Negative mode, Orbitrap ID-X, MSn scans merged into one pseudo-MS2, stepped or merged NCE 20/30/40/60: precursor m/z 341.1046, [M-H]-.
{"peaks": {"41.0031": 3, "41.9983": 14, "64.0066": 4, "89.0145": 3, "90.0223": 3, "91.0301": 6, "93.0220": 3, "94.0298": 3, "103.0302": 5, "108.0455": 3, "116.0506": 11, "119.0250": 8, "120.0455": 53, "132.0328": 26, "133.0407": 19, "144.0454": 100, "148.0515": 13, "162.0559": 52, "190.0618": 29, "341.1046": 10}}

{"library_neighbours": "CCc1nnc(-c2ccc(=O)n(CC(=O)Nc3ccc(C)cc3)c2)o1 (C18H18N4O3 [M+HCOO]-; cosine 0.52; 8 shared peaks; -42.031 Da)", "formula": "C17H15FN4O3", "rdbe": "12", "name": "N-(2-FLUORO-5-METHYLPHENYL)-2-[5-(5-METHYL-1,3,4-OXADIAZOL-2-YL)-2-OXO-1,2-DIHYDROPYRIDIN-1-YL]ACETAMIDE", "smiles": "c1(C)nnc(-c2ccc(=O)n(CC(=O)Nc3cc(C)ccc3F)c2)o1"}
